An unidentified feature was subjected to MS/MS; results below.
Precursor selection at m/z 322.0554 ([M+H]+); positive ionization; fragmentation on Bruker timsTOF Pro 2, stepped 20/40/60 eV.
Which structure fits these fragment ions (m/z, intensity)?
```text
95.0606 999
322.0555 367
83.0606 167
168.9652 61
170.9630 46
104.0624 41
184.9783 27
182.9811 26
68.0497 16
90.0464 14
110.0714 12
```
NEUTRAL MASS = 321.0477
PRECURSOR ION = C14H17BrN3O+
FRAGMENTS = 168.9652 C7H6Br+; 104.0624 C8H8+; 95.0606 C5H7N2+; 83.0606 C4H7N2+
FORMULA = C14H16BrN3O
RDBE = 8
GROUPS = amide; benzene ring; pyrazole; aryl bromide
SMILES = Cn1nccc1CNC(=O)CCc1ccc(Br)cc1
